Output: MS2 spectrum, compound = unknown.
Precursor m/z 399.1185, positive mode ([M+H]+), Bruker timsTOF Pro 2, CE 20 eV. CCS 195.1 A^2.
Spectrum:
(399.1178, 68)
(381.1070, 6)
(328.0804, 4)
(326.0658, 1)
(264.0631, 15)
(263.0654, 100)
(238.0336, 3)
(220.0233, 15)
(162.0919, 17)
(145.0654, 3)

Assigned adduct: [M+H]+. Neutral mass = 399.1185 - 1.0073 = 398.1112 Da.
Formula: C21H19FN2O3S, +3.0 ppm, RDBE 13 (one of 187 candidates at 10 ppm).
Key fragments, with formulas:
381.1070 C21H18FN2O2S+, loss of water (H2O)
263.0654 C13H12FN2OS+, loss of C8H8O2
220.0233 C11H7FNOS+, loss of C10H13NO2
Portions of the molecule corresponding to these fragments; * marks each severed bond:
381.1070 *c1cccc(C2CN(C(=O)c3csc(Cc4ccccc4F)n3)CCO2)c1
220.0233 *C(=O)c1csc(Cc2ccccc2F)n1
Structure: Oc1cccc(C2CN(C(=O)c3csc(Cc4ccccc4F)n3)CCO2)c1 (C21H19FN2O3S).
